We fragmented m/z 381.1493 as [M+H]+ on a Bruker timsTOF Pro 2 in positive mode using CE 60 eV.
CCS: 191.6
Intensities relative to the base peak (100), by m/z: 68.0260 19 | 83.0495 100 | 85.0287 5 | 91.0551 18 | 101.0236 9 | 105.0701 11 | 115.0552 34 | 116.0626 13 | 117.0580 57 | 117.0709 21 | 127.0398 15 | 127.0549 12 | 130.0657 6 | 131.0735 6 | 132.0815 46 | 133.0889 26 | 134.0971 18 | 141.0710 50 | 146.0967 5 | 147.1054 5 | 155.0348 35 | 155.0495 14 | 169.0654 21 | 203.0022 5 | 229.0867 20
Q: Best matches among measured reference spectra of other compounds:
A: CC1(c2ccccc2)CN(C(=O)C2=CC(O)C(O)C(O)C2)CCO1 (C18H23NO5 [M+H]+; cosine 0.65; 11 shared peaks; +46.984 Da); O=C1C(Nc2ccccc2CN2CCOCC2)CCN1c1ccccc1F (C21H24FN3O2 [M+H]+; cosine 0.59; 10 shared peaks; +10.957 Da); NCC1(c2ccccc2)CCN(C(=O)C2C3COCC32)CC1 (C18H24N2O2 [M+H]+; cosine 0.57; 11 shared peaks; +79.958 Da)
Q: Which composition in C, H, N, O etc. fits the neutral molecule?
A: C18H24N2O5S
Q: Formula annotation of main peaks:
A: 134.0971 C9H12N+, 133.0889 C9H11N+, 132.0815 C9H10N+, 117.0709 C9H9+, 117.0580 C8H7N+, 115.0552 C9H7+, 91.0551 C7H7+, 83.0495 C5H7O+
Q: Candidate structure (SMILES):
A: COC(=O)c1cc(S(=O)(=O)NC(C)C(c2ccccc2)N(C)C)c(C)o1
